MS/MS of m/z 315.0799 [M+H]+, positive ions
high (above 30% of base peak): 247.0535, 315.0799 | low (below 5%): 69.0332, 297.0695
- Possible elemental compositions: C16H14N2O3S (+0.4 ppm), C8H15F5N2O3S (+0.9 ppm), C15H16ClFO4 (+1.6 ppm), C11H15ClN6OS (+3.1 ppm); 36 CHNOPSFCl formulas within 5 ppm
- what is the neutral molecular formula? C16H14N2O3S
- What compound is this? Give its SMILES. COc1ccc2oc(-c3csc(NC(=O)C4CC4)n3)cc2c1
- Instrument: Orbitrap ID-X
- Which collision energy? NCE 20%
